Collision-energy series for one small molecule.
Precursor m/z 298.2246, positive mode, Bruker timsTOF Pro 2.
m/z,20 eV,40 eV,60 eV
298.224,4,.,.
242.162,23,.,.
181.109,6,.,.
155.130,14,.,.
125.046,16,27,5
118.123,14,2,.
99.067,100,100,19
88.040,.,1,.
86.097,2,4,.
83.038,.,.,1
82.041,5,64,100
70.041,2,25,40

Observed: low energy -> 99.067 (C3H7N4+) base peak; high energy -> 82.041 (C3H4N3+) base peak.
Adduct: [M+H]+
Fragments: 242.162 C10H20N5O2+; 155.130 C7H15N4+; 125.046 C4H5N4O+; 118.123 C6H16NO+; 99.067 C3H7N4+; 82.041 C3H4N3+; 70.041 C2H4N3+
Formula: C14H27N5O2
Name: 1-[(1-tert-butyl-1H-1,2,4-triazol-5-yl)methyl]-3-(2-methoxy-3-methylbutyl)urea
Smiles: COC(CNC(=O)NCc1ncnn1C(C)(C)C)C(C)C
